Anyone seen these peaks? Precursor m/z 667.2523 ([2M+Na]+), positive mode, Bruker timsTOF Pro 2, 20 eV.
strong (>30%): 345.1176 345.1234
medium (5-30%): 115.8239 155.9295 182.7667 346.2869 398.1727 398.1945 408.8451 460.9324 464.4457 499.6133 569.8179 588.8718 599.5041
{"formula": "C16H19FN2O4", "rdbe": "8"}
